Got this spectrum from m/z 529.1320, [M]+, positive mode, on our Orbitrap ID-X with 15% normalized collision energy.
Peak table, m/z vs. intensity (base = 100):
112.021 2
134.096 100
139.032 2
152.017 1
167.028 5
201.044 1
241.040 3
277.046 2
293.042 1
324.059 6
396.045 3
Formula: C23H25N6O5S2+
Smiles: CON=C(C(=O)NC1C(=O)N2C(C(=O)O)=C(C[n+]3cccc4c3CCCC4)CSC12)c1csc(N)n1
Name: Cefquinome
